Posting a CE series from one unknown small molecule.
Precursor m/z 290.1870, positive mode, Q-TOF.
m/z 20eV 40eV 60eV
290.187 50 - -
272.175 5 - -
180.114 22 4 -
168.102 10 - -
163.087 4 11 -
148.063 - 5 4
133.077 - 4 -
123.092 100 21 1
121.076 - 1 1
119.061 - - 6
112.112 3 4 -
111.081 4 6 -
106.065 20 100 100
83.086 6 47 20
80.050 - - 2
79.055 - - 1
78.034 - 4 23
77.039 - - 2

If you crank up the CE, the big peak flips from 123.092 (C7H11N2+) to 106.065 (C7H8N+).
{"adduct": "[M+H]+", "formula": "C16H23N3O2", "smiles": "CC(NC(=O)CNC(=O)C1CCCCC1)c1ccccn1"}
